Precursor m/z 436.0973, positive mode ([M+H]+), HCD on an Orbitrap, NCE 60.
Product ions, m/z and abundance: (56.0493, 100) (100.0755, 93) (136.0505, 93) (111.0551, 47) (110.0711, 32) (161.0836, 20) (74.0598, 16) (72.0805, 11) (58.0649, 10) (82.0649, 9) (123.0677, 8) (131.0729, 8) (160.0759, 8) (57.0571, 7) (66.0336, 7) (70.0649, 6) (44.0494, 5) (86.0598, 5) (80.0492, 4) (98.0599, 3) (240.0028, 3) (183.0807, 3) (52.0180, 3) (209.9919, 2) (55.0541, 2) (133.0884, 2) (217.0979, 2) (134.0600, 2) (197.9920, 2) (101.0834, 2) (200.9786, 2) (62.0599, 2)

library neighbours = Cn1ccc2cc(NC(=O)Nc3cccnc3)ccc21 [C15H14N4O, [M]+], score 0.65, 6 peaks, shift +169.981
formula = C18H22BrN5O3
fragments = 136.0505 C6H6N3O+; 110.0711 C5H8N3+; 100.0755 C5H10NO+; 74.0598 C3H8NO+; 56.0493 C3H6N+
class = N-phenylureas
groups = secondary amine; urea; benzene ring; morpholine; aryl bromide
smiles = Cc1cnc(NC(=O)Nc2cc(Br)c(C)cc2OCC2CNCCO2)cn1
name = Rabusertib
